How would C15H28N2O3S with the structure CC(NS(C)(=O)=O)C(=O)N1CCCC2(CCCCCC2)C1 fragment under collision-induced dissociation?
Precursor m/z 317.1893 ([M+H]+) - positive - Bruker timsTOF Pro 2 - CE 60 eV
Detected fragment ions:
[79.0549, 0.171] <C6H7+>; [81.0703, 0.515] <C6H9+>; [95.0862, 1.000] <C7H11+>; [109.1021, 0.593] <C8H13+>; [122.0275, 0.240] <C3H8NO2S+>; [166.1599, 0.177] <C11H20N+>; [168.1757, 0.580] <C11H22N+>; [196.1708, 0.543] <C12H22NO+>
